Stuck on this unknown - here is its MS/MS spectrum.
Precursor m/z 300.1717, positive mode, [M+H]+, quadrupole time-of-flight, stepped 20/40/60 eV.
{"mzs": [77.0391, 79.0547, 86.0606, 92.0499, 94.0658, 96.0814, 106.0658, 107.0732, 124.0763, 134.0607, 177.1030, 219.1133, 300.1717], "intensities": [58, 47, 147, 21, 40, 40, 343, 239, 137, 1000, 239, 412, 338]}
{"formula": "C17H21N3O2", "name": "1-[3-(1-methyl-1H-pyrrol-2-yl)morpholin-4-yl]-2-(6-methylpyridin-3-yl)ethan-1-one", "smiles": "Cc1ccc(CC(=O)N2CCOCC2c2cccn2C)cn1"}
